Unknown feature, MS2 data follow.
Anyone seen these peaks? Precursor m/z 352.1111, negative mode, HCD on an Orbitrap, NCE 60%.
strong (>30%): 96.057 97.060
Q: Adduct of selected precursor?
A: [M+Cl]-
Q: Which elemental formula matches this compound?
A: C21H19NO2
Q: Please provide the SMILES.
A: Cc1ccc(C(=O)Nc2cccc(C(O)c3ccccc3)c2)cc1
